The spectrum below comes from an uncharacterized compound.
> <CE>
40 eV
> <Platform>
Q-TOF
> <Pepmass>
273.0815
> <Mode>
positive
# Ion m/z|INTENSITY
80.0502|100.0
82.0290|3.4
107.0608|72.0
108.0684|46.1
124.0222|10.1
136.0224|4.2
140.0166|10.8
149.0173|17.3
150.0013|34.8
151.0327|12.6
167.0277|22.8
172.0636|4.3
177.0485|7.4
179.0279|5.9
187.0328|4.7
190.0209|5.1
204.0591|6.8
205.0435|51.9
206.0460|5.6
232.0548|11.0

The [M+H]+ assignment implies a neutral mass of 273.0815 - 1.0073 = 272.0742 Da.
We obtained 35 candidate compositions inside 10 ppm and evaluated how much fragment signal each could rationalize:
C10H13FN4O2S -0.4 ppm, 98%
C11H17N2O2PS -2.2 ppm, 95%
C13H12N4OS +3.8 ppm, 99%
C10H10F2N4O3 +7.8 ppm, 90%
Rather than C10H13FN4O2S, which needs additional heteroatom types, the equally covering C13H12N4OS is selected (+3.8 ppm, RDBE 10).
Fragments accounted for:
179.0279 C8H7N2OS+, loss of C5H6N2
167.0277 C7H7N2OS+, loss of C6H6N2
151.0327 C7H7N2S+, loss of C6H6N2O
150.0013 C7H4NOS+, loss of C6H9N3
149.0173 C7H5N2S+, loss of C6H8N2O
108.0684 C6H8N2+, loss of C7H5N2OS
107.0608 C6H7N2+, loss of C7H6N2OS
Record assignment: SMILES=Cc1ncc(Cn2cnc3c(C)csc3c2=O)cn1; formula=C13H12N4OS
